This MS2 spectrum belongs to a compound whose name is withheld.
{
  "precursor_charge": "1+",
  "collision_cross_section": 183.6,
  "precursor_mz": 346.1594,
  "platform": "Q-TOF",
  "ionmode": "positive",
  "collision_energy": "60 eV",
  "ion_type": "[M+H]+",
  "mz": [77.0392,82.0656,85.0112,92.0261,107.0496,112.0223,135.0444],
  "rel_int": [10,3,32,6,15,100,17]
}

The [M+H]+ assignment implies a neutral mass of 346.1594 - 1.0073 = 345.1521 Da.
Mass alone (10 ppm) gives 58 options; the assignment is C18H23N3O2S, error +3.0 ppm, RDBE 9.
With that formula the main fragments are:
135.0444 C8H7O2+, loss of C10H17N3S; methylenedioxybenzyl or methoxybenzoyl
112.0223 C5H6NS+, loss of C13H18N2O2
107.0496 C7H7O+, loss of C11H17N3OS
77.0392 C6H5+, loss of C12H19N3O2S; phenyl
So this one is 3-methoxy-N-[(4-methyl-1,3-thiazol-5-yl)methyl]-N-[(pyrrolidin-3-yl)methyl]benzamide, C18H23N3O2S, with SMILES COc1cccc(C(=O)N(Cc2scnc2C)CC2CCNC2)c1.
Why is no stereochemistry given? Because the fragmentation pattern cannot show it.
